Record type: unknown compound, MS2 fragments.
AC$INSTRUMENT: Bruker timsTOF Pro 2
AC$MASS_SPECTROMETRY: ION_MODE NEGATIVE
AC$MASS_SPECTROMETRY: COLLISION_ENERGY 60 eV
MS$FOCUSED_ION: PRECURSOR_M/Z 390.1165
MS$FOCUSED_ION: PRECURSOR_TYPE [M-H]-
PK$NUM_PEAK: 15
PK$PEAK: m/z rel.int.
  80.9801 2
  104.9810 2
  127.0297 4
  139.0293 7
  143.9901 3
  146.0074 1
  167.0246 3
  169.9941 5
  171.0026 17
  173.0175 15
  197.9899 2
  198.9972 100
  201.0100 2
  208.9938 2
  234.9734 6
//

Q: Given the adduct [M-H]-, what is the neutral mass? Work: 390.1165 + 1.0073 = 391.1238 Da.
Elemental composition C18H22ClN5OS (+1.1 ppm, RDBE 10), picked from 127 formulas within 10 ppm.
Can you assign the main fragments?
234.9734 C10H4ClN2OS-, loss of C8H17N3
198.9972 C10H3N2OS-, loss of C8H18ClN3
173.0175 C9H5N2S-, loss of C9H16ClN3O
171.0026 C9H3N2S-, loss of C9H18ClN3O
Fragments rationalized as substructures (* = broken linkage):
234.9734 *C(=O)Nc1ccc(-c2ccc(Cl)s2)nc1
198.9972 *C(=O)Nc1ccc(-c2ccc(*)s2)nc1
173.0175 *Nc1ccc(-c2ccc(*)s2)nc1
171.0026 *Nc1ccc(-c2ccc(*)s2)nc1
Our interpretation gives N-[6-(5-chlorothiophen-2-yl)pyridin-3-yl]-4-(pyrrolidin-3-yl)piperazine-1-carboxamide (C18H22ClN5OS): O=C(Nc1ccc(-c2ccc(Cl)s2)nc1)N1CCN(C2CCNC2)CC1
